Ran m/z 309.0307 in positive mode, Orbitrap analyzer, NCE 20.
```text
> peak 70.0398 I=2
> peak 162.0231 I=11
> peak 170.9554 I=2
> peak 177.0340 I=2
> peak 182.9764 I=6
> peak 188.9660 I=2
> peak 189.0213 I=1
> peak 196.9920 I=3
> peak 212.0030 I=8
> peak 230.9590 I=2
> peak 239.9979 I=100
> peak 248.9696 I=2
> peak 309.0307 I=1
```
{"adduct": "[M+H]+", "neutral_mass": "308.0232", "candidate_formulas": "C13H10Cl2N4O (+0.8 ppm), C10H10ClF5O3 (-1.4 ppm), C12H9F4O3P (+2.9 ppm), C8H12N4O5S2 (-4.8 ppm); 44 CHNOPSFCl formulas within 5 ppm", "formula": "C13H10Cl2N4O", "fragments": "239.9979 C11H8Cl2NO+, 212.0030 C10H8Cl2N+, 162.0231 C10H7Cl+", "smiles": "Clc1ccc(Cl)c(-c2ccc(CNn3cnnc3)o2)c1"}
